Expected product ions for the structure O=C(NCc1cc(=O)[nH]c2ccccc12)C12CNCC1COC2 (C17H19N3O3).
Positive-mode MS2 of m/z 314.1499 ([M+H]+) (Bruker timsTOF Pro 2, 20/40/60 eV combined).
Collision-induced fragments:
82.0659:69[C5H8N+] 83.0498:110[C5H7O+] 111.0446:165[C6H7O2+] 130.0657:408[C9H8N+] 140.0710:193[C7H10NO2+] 158.0608:76[C10H8NO+] 175.0872:571[C10H11N2O+] 314.1506:999[C17H20N3O3+]
Collision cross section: 179.0
